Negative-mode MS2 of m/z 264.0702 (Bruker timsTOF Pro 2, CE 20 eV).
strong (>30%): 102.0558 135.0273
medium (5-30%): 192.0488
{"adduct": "[M-H]-", "neutral_mass": "265.0773", "formula": "C13H15NO3S", "smiles": "C(=O)(C1CSc2ccccc21)N(C)CCC(=O)O", "name": "3-[1-(2,3-dihydro-1-benzothiophen-3-yl)-N-methylformamido]propanoic acid"}
